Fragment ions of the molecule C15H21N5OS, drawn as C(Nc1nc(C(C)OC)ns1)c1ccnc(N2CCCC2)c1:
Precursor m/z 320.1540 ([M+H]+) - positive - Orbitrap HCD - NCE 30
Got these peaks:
159.0915:27 160.0995:66 161.1073:57 162.1151:117 193.0794:46 201.1136:27 203.1293:28 233.0855:20 288.1279:999 320.1537:94
